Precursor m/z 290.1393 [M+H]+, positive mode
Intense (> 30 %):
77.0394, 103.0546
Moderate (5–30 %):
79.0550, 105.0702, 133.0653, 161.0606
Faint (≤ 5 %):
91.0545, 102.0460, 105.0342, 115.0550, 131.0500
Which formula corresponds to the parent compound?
C16H19NO4
Which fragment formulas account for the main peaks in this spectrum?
133.0653 C9H9O+, 105.0702 C8H9+, 103.0546 C8H7+, 79.0550 C6H7+, 77.0394 C6H5+
Structure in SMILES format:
O=C(O)C1CCCN(C(=O)c2ccc3c(c2)CCOC3)C1
Name:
1-(3,4-dihydro-1H-2-benzopyran-6-carbonyl)piperidine-3-carboxylic acid
Instrument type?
Bruker timsTOF Pro 2
Which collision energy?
60 eV
Collision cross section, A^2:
167.8
